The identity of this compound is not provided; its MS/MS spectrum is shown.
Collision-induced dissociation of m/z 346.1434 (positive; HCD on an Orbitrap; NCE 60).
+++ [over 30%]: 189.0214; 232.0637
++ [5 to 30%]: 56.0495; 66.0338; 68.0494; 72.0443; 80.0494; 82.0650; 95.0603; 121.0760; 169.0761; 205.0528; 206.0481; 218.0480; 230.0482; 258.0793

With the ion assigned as [M+H]+, the free molecule has mass 346.1434 - 1.0073 = 345.1361.
Taking C17H20ClN5O from the 32 candidates at 5 ppm (+1.4 ppm error, RDBE 10).
Identify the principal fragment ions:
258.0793 C14H13ClN3+, loss of C3H8N2O
232.0637 C12H11ClN3+, loss of C5H10N2O
206.0481 C10H9ClN3+, loss of C7H12N2O
189.0214 C10H6ClN2+, loss of C7H15N3O
82.0650 C5H8N+, loss of C12H13ClN4O
Product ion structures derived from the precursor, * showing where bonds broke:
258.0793 *CCN(CC*)c1ccc(-c2ccccc2Cl)nn1
206.0481 *N(*)c1ccc(-c2ccccc2Cl)nn1
189.0214 *c1ccc(-c2ccccc2Cl)nn1
Taken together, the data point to CNC(=O)CN1CCN(c2ccc(-c3ccccc3Cl)nn2)CC1 (C17H20ClN5O).
